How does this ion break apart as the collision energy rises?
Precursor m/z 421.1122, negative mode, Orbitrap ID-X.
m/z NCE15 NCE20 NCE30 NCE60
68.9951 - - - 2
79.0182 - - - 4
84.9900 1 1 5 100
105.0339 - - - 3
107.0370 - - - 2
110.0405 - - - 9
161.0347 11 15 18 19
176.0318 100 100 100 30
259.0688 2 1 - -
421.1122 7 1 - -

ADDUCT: [M-H]-
FRAGMENTS: 84.9900 CF3O-
FORMULA: C19H17F3N4O4
SMILES: O=C(NCCCn1nc(-c2ccco2)ccc1=O)Nc1ccc(OC(F)(F)F)cc1
